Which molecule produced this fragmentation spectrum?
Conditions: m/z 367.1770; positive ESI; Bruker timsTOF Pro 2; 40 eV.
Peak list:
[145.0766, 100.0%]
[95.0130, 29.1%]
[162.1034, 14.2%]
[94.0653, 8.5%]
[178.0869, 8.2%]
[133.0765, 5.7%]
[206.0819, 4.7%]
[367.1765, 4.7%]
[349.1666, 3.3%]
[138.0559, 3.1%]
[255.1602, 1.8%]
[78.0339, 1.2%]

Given [M+H]+, one obtains M = 367.1770 - 1.0073 = 366.1697 Da.
66 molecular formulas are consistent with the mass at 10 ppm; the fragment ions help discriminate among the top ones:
C20H22N4O3 +1.5 ppm, 100%
C17H23FN4O4 -1.7 ppm, 100%
C18H27N2O4P -3.1 ppm, 100%
C15H23ClN8O +3.8 ppm, 100%
Candidate C20H22N4O3 preferred (+1.5 ppm, RDBE 12); candidates such as C17H23FN4O4 achieve the same coverage only with more heteroatom kinds.
Diagnostic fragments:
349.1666 C20H21N4O2+, loss of water (H2O)
206.0819 C11H12NO3+, loss of C9H11N3
178.0869 C10H12NO2+, loss of C10H11N3O
162.1034 C9H12N3+, loss of C11H11NO3
145.0766 C9H9N2+, loss of C11H14N2O3
138.0559 C7H8NO2+, loss of C13H15N3O
133.0765 C8H9N2+, loss of C12H14N2O3
95.0130 C5H3O2+, loss of C15H20N4O
94.0653 C6H8N+, loss of C14H15N3O3
Hit: 1-(furan-2-carbonyl)-N-(2-{imidazo[1,2-a]pyridin-2-yl}ethyl)piperidine-3-carboxamide, C20H22N4O3, c1ccc2nc(CCNC(=O)C3CCCN(C(=O)c4ccco4)C3)cn2c1
